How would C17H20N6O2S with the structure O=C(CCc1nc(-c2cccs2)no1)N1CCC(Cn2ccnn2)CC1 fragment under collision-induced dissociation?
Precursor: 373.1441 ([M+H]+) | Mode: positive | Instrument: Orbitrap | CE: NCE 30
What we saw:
major (30-100%): [98.096, 249.135]
moderate (5-30%): [81.070, 152.107, 179.028, 207.023]
minor (0-5%): [84.044, 96.081, 98.060, 100.039, 124.039, 138.091, 153.115, 180.102, 193.134]
